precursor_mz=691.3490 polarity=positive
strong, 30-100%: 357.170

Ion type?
[2M+Na]+
State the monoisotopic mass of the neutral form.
334.1794
Suggest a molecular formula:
C20H22N4O
Which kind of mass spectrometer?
Bruker timsTOF Pro 2
CE:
60 eV
CCS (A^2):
248.8
